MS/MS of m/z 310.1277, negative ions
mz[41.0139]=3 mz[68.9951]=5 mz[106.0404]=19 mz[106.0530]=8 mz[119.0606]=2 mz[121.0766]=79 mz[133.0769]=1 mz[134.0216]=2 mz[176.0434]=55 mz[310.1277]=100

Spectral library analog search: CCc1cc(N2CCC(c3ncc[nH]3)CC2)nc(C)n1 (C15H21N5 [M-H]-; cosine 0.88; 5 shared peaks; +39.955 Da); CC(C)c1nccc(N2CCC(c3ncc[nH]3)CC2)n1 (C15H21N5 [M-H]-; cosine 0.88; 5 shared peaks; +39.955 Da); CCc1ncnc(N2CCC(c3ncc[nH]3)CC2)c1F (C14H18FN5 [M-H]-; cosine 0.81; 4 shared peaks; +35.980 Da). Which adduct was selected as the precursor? [M-H]-. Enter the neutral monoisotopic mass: 311.1358. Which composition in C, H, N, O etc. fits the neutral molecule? C14H16F3N5. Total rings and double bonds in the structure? 8. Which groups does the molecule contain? piperidine, imidazole, pyrimidine, trifluoromethyl. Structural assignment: Cc1cc(C(F)(F)F)nc(N2CCC(c3ncc[nH]3)CC2)n1. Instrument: Orbitrap ID-X. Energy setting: stepped or merged NCE 20/45/60.
